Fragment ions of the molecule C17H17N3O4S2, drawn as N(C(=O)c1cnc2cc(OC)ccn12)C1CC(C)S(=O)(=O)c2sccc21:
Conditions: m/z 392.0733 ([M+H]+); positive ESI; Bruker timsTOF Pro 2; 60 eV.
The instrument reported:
strong (>30%): 106.0530 134.0480 149.0716 177.0542 192.0775
medium (5-30%): 108.0447 135.0272 136.0346 147.0558 148.0637 149.0588 150.0704 175.0516
weak (<5%): 91.0544 174.0661 243.0592
CCS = 188.2
